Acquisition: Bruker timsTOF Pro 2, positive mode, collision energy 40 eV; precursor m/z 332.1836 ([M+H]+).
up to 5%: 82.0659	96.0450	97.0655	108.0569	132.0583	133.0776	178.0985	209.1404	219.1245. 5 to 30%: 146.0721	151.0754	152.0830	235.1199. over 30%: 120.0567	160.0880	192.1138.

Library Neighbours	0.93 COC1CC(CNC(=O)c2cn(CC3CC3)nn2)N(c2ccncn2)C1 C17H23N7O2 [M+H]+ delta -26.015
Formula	C15H21N7O2
Precursor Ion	C15H22N7O2+
Groups	amide, methoxy, pyrrolidine, pyrimidine
Smiles	CCn1cc(C(=O)NCC2CC(OC)CN2c2ccncn2)nn1
